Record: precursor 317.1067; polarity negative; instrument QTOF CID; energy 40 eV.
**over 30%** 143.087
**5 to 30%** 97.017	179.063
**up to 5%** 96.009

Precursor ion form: [M-H]-. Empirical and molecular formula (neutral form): C17H19ClN2O2. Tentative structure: Cc1cc(CNC(=O)C2(c3ccc(Cl)cc3)CCCC2)on1.
